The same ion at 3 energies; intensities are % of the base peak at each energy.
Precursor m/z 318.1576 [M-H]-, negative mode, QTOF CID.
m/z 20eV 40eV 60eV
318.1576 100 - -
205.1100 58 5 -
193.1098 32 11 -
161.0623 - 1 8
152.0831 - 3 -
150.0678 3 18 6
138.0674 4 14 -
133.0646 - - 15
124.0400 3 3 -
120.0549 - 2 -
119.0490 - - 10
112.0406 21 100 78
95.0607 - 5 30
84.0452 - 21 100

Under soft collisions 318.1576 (C15H20N5O3-) leads; under hard collisions 84.0452 (C4H6NO-) leads.
Q: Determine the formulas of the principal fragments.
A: 205.1100 C10H13N4O-; 193.1098 C9H13N4O-; 150.0678 C7H8N3O-; 138.0674 C6H8N3O-; 112.0406 C5H6NO2-; 95.0607 C5H7N2-; 84.0452 C4H6NO-
Q: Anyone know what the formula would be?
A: C15H21N5O3
Q: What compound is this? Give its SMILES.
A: CNC(=O)C1CC(=O)N(C2CN(C(=O)c3nc(C)[nH]c3C)C2)C1
